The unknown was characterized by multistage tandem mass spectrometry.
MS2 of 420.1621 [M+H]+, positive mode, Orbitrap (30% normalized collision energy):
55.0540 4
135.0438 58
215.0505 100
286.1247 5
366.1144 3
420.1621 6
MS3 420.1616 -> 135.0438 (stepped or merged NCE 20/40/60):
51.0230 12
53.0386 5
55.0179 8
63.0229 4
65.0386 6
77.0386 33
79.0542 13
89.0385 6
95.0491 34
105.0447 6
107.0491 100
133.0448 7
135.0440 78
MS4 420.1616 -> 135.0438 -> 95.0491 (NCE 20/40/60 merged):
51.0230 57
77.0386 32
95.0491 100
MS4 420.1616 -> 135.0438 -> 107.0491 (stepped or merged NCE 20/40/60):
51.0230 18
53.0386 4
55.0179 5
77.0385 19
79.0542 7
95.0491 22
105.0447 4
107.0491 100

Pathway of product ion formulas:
C25H23FNO4+ -(C17H16FNO2)-> C8H7O2+ -(C2O)-> C6H7O+
C25H23FNO4+ -(C17H16FNO2)-> C8H7O2+ -(CO)-> C7H7O+
Formula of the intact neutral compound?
C25H22FNO4
Please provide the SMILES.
c1cc(CN(CC2CC2)C(=O)c2ccc(Oc3ccccc3F)cc2)ccc1C(=O)O
